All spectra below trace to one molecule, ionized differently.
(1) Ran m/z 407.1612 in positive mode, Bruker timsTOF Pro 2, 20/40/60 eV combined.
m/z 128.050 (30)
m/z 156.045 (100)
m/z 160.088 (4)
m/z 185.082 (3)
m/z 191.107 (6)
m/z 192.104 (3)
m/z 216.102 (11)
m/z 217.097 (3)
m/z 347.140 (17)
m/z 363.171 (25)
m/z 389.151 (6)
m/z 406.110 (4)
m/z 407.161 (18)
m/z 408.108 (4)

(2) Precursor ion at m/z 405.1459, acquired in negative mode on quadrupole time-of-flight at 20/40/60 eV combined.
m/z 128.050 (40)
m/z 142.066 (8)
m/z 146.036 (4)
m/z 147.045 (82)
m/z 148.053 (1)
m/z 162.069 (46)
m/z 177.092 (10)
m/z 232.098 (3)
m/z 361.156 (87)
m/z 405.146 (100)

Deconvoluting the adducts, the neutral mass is 406.1539 from 407.1612 as [M+H]+; 406.1532 from 405.1459 as [M-H]-.
- What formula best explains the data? C23H22N2O5
- Product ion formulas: from the [M+H]+ precursor, 363.171 C22H23N2O3+; 347.140 C21H19N2O3+; 216.102 C13H14NO2+; 156.045 C10H6NO+; 128.050 C9H6N+
- What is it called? 2-[6,7-dimethoxy-2-(quinoline-8-carbonyl)-1,2,3,4-tetrahydroisoquinolin-1-yl]acetic acid
- Any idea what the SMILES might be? COc1cc2c(cc1OC)C(CC(=O)O)N(C(=O)c1cccc3cccnc13)CC2
